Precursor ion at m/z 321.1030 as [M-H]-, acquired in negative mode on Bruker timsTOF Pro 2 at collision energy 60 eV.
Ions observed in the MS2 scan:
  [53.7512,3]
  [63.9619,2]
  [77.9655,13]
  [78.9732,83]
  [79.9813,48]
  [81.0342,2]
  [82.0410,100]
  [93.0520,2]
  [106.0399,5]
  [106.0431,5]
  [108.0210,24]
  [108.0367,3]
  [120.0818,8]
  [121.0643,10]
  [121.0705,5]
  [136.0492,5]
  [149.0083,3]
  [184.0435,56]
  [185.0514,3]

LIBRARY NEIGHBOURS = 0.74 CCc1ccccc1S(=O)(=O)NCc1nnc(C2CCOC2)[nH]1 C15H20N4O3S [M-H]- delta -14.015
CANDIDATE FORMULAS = C14H18N4O3S (+1.0 ppm), C15H11FN8 (+3.7 ppm), C8H20F2N4O5S (-6.1 ppm); 60 CHNOPSFCl formulas within 10 ppm
FORMULA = C14H18N4O3S
PRECURSOR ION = C14H17N4O3S-
SMILES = CCc1ccccc1S(=O)(=O)NCCC(=O)Nc1ncc[nH]1
NAME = 3-(2-ethylbenzenesulfonamido)-N-(1H-imidazol-2-yl)propanamide
